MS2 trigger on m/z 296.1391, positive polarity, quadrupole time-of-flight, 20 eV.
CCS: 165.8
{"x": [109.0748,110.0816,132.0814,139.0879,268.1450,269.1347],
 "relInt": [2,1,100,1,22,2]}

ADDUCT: [M+H-NH3]+
FORMULA: C17H20N4O2
SMILES: Cc1n[nH]c(C)c1CC(=O)N1CCc2ccccc2C1C(N)=O
